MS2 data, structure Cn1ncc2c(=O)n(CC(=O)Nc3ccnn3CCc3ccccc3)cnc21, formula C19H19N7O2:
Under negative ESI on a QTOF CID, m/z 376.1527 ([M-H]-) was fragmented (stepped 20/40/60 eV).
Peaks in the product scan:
79.030:4 106.042:2 108.021:21 134.023:4 148.039:3 149.047:72 163.063:52 272.090:51 376.153:100
CCS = 187.3
